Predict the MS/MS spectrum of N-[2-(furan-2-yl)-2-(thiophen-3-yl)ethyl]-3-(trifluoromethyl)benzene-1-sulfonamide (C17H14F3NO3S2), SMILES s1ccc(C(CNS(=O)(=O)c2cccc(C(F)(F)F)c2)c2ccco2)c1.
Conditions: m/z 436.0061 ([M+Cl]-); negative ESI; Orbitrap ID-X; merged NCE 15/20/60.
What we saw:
Ion m/z;INTENSITY;assignment
106.9954;25;
133.0110;89;
135.0266;716;
145.0262;102;
160.0370;64;
163.0214;404;
208.9878;282;
223.9991;88;
400.0294;999;C17H13F3NO3S2-
